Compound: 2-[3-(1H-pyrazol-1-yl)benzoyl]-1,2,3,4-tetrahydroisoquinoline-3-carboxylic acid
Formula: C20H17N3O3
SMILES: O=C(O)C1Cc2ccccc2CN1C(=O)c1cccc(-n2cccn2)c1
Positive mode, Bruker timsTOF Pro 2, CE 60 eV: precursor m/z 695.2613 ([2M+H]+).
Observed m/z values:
- 171.0560; 100 C10H7N2O+
- 132.0813; 11 C9H10N+
- 143.0609; 7 C9H7N2+
- 189.0665; 2
- 302.1296; 2 C19H16N3O+
CCS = 256.7
